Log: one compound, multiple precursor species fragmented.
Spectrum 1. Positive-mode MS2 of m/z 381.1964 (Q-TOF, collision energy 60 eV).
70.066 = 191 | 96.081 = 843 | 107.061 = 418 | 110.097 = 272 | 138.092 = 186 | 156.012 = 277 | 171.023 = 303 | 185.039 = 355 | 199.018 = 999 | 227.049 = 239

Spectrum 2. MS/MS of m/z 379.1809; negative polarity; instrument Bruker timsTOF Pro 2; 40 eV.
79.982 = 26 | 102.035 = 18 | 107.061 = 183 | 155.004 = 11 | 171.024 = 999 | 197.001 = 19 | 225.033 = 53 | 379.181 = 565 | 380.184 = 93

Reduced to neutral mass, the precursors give 380.1891 from 381.1964 as [M+H]+; 380.1882 from 379.1809 as [M-H]-.
formula: C18H28N4O3S
fragments: from the [M-H]- precursor, 225.033 C9H9N2O3S-, 107.061 C6H7N2-
name: 3-[4-(pyrrolidin-1-yl)piperidin-1-yl]-N-(3-sulfamoylphenyl)propanamide
smiles: C(CC(=O)Nc1cccc(S(N)(=O)=O)c1)N1CCC(N2CCCC2)CC1
